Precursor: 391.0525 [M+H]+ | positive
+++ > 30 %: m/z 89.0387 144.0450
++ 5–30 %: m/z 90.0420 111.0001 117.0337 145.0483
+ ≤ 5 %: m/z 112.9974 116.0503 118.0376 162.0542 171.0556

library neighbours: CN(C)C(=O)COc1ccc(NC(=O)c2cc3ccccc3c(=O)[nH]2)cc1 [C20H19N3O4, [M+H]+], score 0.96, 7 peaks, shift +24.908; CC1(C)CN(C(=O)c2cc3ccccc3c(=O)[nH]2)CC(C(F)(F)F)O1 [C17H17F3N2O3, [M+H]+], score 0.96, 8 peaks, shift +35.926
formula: C18H15ClN2O4S
precursor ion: C18H16ClN2O4S+
fragments: 144.0450 C9H6NO+, 111.0001 C6H4Cl+
smiles: O=C(NCCS(=O)(=O)c1ccc(Cl)cc1)c1cc2ccccc2c(=O)[nH]1
instrument: Bruker timsTOF Pro 2
collision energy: 60 eV
ccs: 192.7
